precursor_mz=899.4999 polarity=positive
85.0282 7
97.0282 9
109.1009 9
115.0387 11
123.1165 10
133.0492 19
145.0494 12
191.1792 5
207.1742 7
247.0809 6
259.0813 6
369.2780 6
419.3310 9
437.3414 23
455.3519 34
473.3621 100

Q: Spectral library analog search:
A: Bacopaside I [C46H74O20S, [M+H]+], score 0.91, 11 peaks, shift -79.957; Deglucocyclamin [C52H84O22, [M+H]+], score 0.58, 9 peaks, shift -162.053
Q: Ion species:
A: [M+H]+
Q: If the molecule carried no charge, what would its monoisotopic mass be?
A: 898.4926
Q: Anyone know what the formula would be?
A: C46H74O17
Q: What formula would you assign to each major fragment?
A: 473.3621 C30H49O4+; 455.3519 C30H47O3+; 437.3414 C30H45O2+; 145.0494 C6H9O4+; 133.0492 C5H9O4+; 115.0387 C5H7O3+; 109.1009 C8H13+; 97.0282 C5H5O2+
Q: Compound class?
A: Lipids and lipid-like molecules > Prenol lipids
Q: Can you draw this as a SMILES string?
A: CC(C)=CC1COC23CC4(CO2)C(CCC2C5(C)CCC(OC6OCC(O)C(OC7OC(CO)C(O)C(O)C7O)C6OC6OC(CO)C(O)C6O)C(C)(C)C5CCC24C)C3C1(C)O
Q: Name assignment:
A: Bacopasaponin C
Q: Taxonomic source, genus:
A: Bacopa
Q: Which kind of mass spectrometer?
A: Orbitrap ID-X
Q: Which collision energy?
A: NCE 20%
